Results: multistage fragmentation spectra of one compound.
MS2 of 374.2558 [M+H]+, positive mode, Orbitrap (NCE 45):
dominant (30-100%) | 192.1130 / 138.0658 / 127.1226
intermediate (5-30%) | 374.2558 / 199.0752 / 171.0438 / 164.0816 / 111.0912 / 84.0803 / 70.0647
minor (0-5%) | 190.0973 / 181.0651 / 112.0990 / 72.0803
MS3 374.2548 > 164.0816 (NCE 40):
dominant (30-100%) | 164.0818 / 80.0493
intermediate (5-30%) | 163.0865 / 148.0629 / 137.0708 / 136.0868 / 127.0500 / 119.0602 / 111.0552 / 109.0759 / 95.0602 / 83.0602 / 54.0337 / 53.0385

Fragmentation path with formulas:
C20H32N5O2+ -(C12H22N2O)-> C8H10N3O+
Q: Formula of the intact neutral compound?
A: C20H31N5O2
Q: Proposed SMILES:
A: CCN1CCN(CC#CCOC2CCN(c3nccn(C)c3=O)CC2)CC1
Q: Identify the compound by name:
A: 3-(4-{[4-(4-ethylpiperazin-1-yl)but-2-yn-1-yl]oxy}piperidin-1-yl)-1-methyl-1,2-dihydropyrazin-2-one
